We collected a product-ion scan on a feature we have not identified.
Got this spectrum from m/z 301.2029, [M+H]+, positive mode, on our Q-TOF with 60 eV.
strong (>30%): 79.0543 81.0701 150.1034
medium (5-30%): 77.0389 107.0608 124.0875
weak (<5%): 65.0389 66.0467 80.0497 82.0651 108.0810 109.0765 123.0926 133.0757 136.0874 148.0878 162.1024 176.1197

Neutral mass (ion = [M+H]+): 301.2029 - 1.0073 = 300.1956 Da.
Of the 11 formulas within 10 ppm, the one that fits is C17H24N4O (+2.0 ppm, RDBE 8).
Diagnostic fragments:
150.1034 C8H12N3+, loss of C9H13NO
107.0608 C6H7N2+, loss of C11H18N2O
81.0701 C6H9+, loss of C11H16N4O
79.0543 C6H7+, loss of C11H18N4O
77.0389 C6H5+, loss of C11H20N4O
Proposed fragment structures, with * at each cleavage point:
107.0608 *c1nc(C)cc(C)n1
81.0701 *C1(C)C=CCC1
79.0543 *C1(C)C=CCC1
Spectrum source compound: Cc1cc(C)nc(N2CCN(C(=O)C3(C)C=CCC3)CC2)n1, C17H24N4O.
The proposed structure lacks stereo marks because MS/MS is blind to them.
